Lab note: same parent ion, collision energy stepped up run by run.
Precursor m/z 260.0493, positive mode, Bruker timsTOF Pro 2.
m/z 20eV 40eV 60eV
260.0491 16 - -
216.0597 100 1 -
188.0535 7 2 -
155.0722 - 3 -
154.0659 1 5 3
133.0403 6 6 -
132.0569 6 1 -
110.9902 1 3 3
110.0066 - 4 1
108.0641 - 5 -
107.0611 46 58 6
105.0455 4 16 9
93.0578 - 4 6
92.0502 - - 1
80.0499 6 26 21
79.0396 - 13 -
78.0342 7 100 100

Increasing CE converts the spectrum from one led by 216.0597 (C11H10N3S+) to one led by 78.0342 (C5H4N+).
1. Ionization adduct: [M+H]+
2. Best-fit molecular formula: C12H9N3O2S
3. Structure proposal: O=c1oc(-c2cccs2)nn1Cc1ccccn1
